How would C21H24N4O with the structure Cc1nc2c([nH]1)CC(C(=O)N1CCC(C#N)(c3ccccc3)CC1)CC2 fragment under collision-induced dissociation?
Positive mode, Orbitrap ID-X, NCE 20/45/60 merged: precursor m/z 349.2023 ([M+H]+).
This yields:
349.2020:94 214.1229:2 187.1229:4 163.0864:12 143.0853:2 135.0914:100 133.0758:4 109.0757:6 94.0648:33 67.0539:7
